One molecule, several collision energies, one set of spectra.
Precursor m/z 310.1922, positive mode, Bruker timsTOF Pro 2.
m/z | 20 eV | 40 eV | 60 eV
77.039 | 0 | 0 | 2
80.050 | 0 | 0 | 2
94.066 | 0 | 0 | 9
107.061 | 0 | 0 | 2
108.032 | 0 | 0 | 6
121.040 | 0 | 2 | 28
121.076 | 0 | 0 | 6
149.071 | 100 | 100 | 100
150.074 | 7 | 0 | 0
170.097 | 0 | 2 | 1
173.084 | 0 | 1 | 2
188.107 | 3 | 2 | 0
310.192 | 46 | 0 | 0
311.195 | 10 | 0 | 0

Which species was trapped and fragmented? [M+H]+. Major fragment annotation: 149.071 C8H9N2O+; 121.040 C6H5N2O+. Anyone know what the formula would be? C19H23N3O. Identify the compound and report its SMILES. Cc1cc(C)c2c(c1)CCN(C(=O)c1cnn3c1CCCC3)C2.
